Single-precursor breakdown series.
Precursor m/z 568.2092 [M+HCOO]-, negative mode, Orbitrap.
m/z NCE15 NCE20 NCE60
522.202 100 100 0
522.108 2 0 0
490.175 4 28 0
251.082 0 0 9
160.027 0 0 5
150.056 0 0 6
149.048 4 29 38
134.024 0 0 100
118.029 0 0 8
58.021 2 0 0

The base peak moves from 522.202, C31H28N3O5-, at the lowest energy to 134.024, C7H4NO2-, at the highest.
Assign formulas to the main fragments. 522.202 C31H28N3O5-; 490.175 C30H24N3O4-; 149.048 C8H7NO2-; 134.024 C7H4NO2-
Formula: C31H29N3O5
Suggested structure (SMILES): COc1ccc(C2Nc3cccc(O)c3C(=O)N2Cc2ccccc2)cc1COc1ccc(NC(C)=O)cc1
